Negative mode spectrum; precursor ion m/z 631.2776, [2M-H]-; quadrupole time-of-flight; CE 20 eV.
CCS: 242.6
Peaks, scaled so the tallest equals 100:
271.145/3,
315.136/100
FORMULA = C17H20N2O4
GROUPS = carboxylic acid, amide, benzene ring, indole, morpholine
SMILES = O=C(O)C1COCCN1C(=O)CCCc1c[nH]c2ccccc12
